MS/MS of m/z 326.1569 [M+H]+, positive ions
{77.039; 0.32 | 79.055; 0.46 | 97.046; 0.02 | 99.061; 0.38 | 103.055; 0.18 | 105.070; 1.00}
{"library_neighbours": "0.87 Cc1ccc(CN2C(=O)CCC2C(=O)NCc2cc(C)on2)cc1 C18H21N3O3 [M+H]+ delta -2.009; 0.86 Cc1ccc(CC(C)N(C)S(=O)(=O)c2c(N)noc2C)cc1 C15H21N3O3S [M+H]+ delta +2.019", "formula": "C17H21F2NO3", "fragments": "105.070 C8H9+, 103.055 C8H7+, 99.061 C6H8F+", "smiles": "O=C(O)CN(CCc1ccccc1)C(=O)C1CCC(F)(F)CC1", "name": "2-[1-(4,4-difluorocyclohexyl)-N-(2-phenylethyl)formamido]acetic acid", "instrument": "Bruker timsTOF Pro 2", "collision_energy": "60 eV", "ccs": "171.4"}
